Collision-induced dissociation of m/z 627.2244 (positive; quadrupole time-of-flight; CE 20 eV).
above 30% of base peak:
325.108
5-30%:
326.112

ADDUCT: [2M+Na]+
FORMULA: C15H15FN4O2
FRAGMENTS: 325.108 C15H15FN4NaO2+
